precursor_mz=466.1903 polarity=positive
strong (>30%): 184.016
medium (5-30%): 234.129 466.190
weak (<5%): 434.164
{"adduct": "[M+H]+", "candidate_formulas": "C23H29ClFN3O4 (-0.1 ppm), C21H31ClF3N3OS (+0.4 ppm), C24H30ClF2N3S (+2.8 ppm), C15H28ClN9O6 (-4.5 ppm); 107 CHNOPSFCl formulas within 5 ppm", "formula": "C23H29ClFN3O4", "class": "Benzene and substituted derivatives / Benzoic acids and derivatives", "groups": "amide, methoxy, tertiary amine, aniline nitrogen, benzene ring, piperidine, aryl fluoride", "name": "cisapride", "smiles": "c1c(N)c(Cl)cc(C(=O)NC2CCN(CCCOc3ccc(F)cc3)CC2OC)c1OC", "instrument": "Orbitrap ID-X", "collision_energy": "NCE 20"}
